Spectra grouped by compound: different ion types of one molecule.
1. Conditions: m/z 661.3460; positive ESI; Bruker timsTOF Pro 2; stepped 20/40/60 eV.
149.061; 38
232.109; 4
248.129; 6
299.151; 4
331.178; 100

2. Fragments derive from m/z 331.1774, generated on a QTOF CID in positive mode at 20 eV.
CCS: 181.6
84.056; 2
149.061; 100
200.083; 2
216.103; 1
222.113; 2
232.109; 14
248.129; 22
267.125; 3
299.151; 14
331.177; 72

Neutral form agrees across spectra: 330.1694 from 661.3460 as [2M+H]+; 330.1701 from 331.1774 as [M+H]+.
What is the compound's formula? C17H22N4O3. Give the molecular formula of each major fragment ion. from the [2M+H]+ precursor, 331.178 C17H23N4O3+; 299.151 C16H19N4O2+; 248.129 C14H18NO3+; 149.061 C9H9O2+. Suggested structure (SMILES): COCc1cccc(C(=O)N2CC(OC)CC2c2nncn2C)c1. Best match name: 3-[(2S,4R)-4-methoxy-1-[3-(methoxymethyl)benzoyl]pyrrolidin-2-yl]-4-methyl-4H-1,2,4-triazole.
